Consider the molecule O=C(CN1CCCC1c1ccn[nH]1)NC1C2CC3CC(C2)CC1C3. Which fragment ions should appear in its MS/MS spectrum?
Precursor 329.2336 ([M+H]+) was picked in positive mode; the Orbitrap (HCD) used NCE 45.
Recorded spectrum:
≤ 5 % | 329.235	133.076 [C8H9N2+]
5–30 % | 121.076 [C7H9N2+]
> 30 % | 150.103 [C8H12N3+]	135.117 [C10H15+]
